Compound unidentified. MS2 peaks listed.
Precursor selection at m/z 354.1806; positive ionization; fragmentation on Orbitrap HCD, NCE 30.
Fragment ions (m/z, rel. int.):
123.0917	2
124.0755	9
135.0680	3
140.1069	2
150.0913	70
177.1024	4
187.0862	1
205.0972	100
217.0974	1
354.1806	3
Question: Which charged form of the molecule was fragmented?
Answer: [M+H]+
Question: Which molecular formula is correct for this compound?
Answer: C20H23N3O3
Question: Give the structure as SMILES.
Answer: COc1ccc(C)cc1N1CC(C(=O)NCc2cccc(C)n2)CC1=O
